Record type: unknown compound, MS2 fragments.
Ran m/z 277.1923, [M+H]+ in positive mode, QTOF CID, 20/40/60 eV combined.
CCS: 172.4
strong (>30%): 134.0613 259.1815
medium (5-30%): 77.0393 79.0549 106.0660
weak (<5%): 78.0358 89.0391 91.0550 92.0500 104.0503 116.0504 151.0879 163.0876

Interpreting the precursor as [M+H]+ gives M = 277.1923 - 1.0073, i.e. 276.1850 Da.
The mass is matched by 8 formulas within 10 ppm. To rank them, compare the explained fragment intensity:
C16H24N2O2 +4.5 ppm, 53%
C11H25ClN6 +7.6 ppm, 34%
C9H24N8S +2.0 ppm, 3%
C11H22F2N6 -8.6 ppm, 3%
The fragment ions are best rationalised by C16H24N2O2 (delta +4.5 ppm, RDBE 6).
Assign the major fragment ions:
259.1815 C16H23N2O+, loss of water (H2O)
163.0876 C9H11N2O+, loss of C7H14O
134.0613 C8H8NO+, loss of C8H17NO
106.0660 C7H8N+, loss of C9H17NO2
79.0549 C6H7+, loss of C10H18N2O2
77.0393 C6H5+, loss of C10H20N2O2; phenyl
Portions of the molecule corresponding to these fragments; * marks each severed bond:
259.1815 *C1(CNCc2cccc(C(N)=O)c2)CCCCCC1
163.0876 *CNCc1cccc(C(N)=O)c1
134.0613 *Cc1cccc(C(N)=O)c1
106.0660 *NCc1cccc(*)c1
Best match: NC(=O)c1cccc(CNCC2(O)CCCCCC2)c1 [C16H24N2O2]
